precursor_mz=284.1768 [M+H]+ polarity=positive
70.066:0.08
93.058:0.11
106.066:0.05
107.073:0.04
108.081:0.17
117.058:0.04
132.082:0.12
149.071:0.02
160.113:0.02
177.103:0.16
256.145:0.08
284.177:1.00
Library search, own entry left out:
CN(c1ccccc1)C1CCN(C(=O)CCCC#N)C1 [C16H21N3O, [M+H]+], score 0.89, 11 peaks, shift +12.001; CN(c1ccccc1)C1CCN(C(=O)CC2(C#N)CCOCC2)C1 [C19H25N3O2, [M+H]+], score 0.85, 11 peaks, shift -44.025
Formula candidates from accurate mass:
C17H21N3O (+3.7 ppm), C9H25N5O3S (+6.0 ppm), C13H27ClFNO2 (-6.8 ppm), C12H21F4N3 (+8.3 ppm); 14 CHNOPSFCl formulas within 10 ppm
Proposed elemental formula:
C17H21N3O
Key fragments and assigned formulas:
177.103 C10H13N2O+, 132.082 C9H10N+, 108.081 C7H10N+
Diagnostic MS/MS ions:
70.066 = pyrrolinium (proline/pyrrolidine immonium)
Sum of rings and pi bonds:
9
Structure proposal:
CN(c1ccccc1)C1CCN(C(=O)CC2(C#N)CC2)C1
Compound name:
1-(2-{3-[methyl(phenyl)amino]pyrrolidin-1-yl}-2-oxoethyl)cyclopropane-1-carbonitrile
MS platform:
Bruker timsTOF Pro 2
Which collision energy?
20/40/60 eV combined
